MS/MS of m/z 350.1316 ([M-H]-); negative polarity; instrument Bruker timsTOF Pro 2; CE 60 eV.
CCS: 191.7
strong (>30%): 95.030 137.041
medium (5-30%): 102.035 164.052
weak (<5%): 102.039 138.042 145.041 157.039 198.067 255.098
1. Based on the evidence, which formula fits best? C20H18FN3O2
2. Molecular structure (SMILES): N#Cc1cccc(C(=O)N2CCC(NC(=O)c3ccc(F)cc3)CC2)c1
